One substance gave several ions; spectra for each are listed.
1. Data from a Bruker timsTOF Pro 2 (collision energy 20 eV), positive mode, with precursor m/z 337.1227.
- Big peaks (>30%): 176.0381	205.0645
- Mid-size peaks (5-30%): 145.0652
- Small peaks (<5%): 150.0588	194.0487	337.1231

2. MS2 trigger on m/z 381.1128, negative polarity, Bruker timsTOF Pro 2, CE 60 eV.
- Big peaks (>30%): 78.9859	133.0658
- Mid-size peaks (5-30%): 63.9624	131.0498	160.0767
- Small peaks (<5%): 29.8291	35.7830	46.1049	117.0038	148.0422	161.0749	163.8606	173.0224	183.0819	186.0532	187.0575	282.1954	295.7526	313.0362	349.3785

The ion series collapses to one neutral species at 336.1154 from 337.1227 as [M+H]+, 336.1146 from 381.1128 as [M+HCOO]-.
1. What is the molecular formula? C16H20N2O4S
2. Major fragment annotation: from the [M+H]+ precursor, 176.0381 C6H10NO3S+; 145.0652 C10H9O+
3. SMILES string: c1cccc2c(C)c(CNC(=O)N3CCC(S(C)(=O)=O)C3)oc12
4. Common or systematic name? 3-methanesulfonyl-N-[(3-methyl-1-benzofuran-2-yl)methyl]pyrrolidine-1-carboxamide
